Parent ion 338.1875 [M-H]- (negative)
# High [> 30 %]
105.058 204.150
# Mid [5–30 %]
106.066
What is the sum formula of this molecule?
C20H25N3O2
Structural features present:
carboxylic acid; tertiary amine; aniline nitrogen; benzene ring; piperazine
Compound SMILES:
CN1CCN(Cc2cccc(NCc3cccc(C(=O)O)c3)c2)CC1
MS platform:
Bruker timsTOF Pro 2
Collision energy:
60 eV
CCS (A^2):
187.0
